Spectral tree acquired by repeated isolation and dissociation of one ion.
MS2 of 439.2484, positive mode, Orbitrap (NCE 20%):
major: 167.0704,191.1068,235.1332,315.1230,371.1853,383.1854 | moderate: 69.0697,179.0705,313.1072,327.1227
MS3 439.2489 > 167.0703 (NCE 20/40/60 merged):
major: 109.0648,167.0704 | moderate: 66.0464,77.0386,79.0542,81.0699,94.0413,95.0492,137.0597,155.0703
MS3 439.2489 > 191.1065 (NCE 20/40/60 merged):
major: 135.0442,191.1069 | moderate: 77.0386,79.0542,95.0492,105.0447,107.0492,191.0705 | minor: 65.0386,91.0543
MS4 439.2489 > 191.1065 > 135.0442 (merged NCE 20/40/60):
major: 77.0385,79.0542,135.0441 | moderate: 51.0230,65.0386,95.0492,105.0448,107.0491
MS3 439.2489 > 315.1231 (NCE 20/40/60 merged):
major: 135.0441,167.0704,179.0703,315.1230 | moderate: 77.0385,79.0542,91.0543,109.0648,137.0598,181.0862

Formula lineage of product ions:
C27H35O5+ -(C18H24O2)-> C9H11O3+
C27H35O5+ -(C15H20O3)-> C12H15O2+ -(C4H8)-> C8H7O2+
C27H35O5+ -(C9H16)-> C18H19O5+
- What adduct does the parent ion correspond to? [M+H]+
- Provide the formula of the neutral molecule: C27H34O5
- Chemical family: Isoflavonoids / O-methylated isoflavonoids
- Classify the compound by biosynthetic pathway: Shikimates and Phenylpropanoids > Isoflavonoids
- Structure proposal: COc1cc2c(c(OC)c1CC=C(C)C)CC(c1ccc(O)c(CC=C(C)C)c1O)CO2
- Compound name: Licorisoflavan A
